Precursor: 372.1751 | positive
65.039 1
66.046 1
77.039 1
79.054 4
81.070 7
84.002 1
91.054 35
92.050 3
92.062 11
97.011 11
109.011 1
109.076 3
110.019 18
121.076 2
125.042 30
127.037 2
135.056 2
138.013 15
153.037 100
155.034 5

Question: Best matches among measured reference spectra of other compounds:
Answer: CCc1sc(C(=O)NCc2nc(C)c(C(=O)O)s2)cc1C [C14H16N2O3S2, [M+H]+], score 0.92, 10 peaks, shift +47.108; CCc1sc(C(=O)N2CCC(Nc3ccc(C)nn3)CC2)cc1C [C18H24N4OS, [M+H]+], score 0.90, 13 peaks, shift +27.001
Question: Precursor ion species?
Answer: [M+H]+
Question: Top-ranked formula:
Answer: C20H25N3O2S
Question: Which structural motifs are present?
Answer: amide, pyridine, piperidine, thiophene
Question: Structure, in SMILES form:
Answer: C(C)(C)c1ccc(C(=O)N2CCCC(C(=O)Nc3ccc(C)cn3)C2)s1
Question: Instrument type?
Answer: Bruker timsTOF Pro 2
Question: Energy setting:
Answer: 60 eV
Question: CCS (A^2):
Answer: 193.1
